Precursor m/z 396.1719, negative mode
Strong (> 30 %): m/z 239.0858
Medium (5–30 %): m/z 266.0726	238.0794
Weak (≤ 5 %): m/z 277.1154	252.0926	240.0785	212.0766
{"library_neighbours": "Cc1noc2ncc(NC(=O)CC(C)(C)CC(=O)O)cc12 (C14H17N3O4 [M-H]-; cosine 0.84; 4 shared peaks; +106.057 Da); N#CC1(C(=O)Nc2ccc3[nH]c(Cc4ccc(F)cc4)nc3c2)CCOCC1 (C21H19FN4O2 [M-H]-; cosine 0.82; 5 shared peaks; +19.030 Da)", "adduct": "[M-H]-", "neutral_mass": "397.1802", "formula": "C22H24FN3O3", "fragments": "238.0794 C14H9FN3-", "groups": "amide, methoxy, benzene ring, imidazole, aryl fluoride", "name": "N-{2-[(4-fluorophenyl)methyl]-1H-1,3-benzodiazol-5-yl}-4-(methoxymethyl)oxane-4-carboxamide", "smiles": "COCC1(C(=O)Nc2ccc3[nH]c(Cc4ccc(F)cc4)nc3c2)CCOCC1", "instrument": "Bruker timsTOF Pro 2", "collision_energy": "60 eV", "ccs": "228.2"}
